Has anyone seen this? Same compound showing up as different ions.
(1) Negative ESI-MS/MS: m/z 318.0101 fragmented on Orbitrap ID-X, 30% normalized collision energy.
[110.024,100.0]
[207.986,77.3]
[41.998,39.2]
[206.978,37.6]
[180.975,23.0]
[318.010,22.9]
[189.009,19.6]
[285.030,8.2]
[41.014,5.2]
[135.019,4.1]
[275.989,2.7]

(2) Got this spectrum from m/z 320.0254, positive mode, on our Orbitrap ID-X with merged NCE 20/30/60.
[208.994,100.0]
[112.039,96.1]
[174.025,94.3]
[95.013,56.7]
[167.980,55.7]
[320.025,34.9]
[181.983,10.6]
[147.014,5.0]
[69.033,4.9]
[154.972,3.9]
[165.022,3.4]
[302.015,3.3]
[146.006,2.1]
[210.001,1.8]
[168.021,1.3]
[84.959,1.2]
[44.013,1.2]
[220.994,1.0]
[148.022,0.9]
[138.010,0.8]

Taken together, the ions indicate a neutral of 319.0174 from 318.0101 as [M-H]-; 319.0181 from 320.0254 as [M+H]+.
Formula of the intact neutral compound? C14H10ClN3O2S. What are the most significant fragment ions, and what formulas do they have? from the [M+H]+ precursor, 208.994 C9H6ClN2S+, 174.025 C9H6N2S+, 112.039 C5H6NO2+, 95.013 C5H3O2+, 69.033 C4H5O+. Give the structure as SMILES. O=C(NNc1nc(-c2ccc(Cl)cc2)cs1)c1ccco1.
